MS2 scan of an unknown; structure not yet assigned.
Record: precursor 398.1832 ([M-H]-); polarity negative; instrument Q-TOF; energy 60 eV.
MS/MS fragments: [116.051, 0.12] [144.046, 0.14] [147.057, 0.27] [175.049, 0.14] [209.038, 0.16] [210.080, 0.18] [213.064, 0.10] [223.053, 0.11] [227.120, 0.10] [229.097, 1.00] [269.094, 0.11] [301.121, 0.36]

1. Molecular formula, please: C20H25N5O4
2. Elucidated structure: COC(=O)C1CCCCN1C(=O)c1cccc(NC(=O)CCc2cn(C)nn2)c1
3. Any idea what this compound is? methyl 1-{3-[3-(1-methyl-1H-1,2,3-triazol-4-yl)propanamido]benzoyl}piperidine-2-carboxylate
